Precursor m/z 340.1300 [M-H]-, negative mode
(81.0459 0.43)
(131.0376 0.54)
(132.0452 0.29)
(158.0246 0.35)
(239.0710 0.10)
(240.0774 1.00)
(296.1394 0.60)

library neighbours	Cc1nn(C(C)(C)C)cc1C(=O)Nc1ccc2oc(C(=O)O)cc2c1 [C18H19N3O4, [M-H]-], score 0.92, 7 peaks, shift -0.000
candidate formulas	C18H19N3O4 (-0.8 ppm), C15H23ClF3NO2 (+1.0 ppm), C11H16FN9O3 (+3.7 ppm), C18H22ClF2NO (+4.3 ppm), C13H25FNO6P (-9.0 ppm); 57 CHNOPSFCl formulas within 10 ppm
formula	C18H19N3O4
fragments	296.1394 C17H18N3O2-, 240.0774 C13H10N3O2-, 131.0376 C8H5NO-
name	5-(1-tert-butyl-5-methyl-1H-pyrazole-4-amido)-1-benzofuran-2-carboxylic acid
smiles	Cc1c(C(=O)Nc2ccc3oc(C(=O)O)cc3c2)cnn1C(C)(C)C
instrument	Bruker timsTOF Pro 2
collision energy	40 eV
ccs	208.7
